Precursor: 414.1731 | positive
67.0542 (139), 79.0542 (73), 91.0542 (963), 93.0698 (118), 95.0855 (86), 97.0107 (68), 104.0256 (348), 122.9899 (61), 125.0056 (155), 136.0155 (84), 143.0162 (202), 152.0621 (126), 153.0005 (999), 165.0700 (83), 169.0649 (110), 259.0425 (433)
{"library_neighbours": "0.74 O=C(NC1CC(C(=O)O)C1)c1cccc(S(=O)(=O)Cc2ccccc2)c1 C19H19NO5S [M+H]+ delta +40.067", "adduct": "[M+H]+", "formula": "C23H27NO4S", "diagnostic_ions": "91.0542 = benzyl/tropylium", "smiles": "CC1(CNC(=O)c2cccc(S(=O)(=O)Cc3ccccc3)c2)CCOC1C1CC1", "instrument": "Orbitrap ID-X", "collision_energy": "NCE 60"}
